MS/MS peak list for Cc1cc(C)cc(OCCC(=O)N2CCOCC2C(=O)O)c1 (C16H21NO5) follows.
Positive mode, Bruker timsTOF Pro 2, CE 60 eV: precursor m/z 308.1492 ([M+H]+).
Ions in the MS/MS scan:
# mz;height
105.0700;100
86.0602;55
79.0542;37
77.0385;32
103.0542;25
91.0543;14
123.0805;11
130.0501;8
Ion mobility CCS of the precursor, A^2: 177.6
